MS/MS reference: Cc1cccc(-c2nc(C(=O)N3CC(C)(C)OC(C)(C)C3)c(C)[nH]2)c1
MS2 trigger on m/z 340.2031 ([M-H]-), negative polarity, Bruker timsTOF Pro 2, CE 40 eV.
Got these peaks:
170.085:29[C11H10N2-] 171.093:100[C11H11N2-] 198.080:8[C12H10N2O-] 215.083:20[C12H11N2O2-] 225.140:10 268.145:12[C16H18N3O-] 282.161:19[C17H20N3O-] 340.202:28[C20H26N3O2-]
Ion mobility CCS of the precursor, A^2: 190.9
